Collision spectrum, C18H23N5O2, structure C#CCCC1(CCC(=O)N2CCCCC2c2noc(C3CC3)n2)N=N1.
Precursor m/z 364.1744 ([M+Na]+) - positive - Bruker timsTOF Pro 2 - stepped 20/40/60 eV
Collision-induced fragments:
84.081 <90>(C5H10N+)  204.138 <3>(C13H18NO+)  226.120 <8>(C13H17NNaO+)  336.168 <100>(C18H23N3NaO2+)  364.175 <7>(C18H23N5NaO2+)
CCS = 183.7
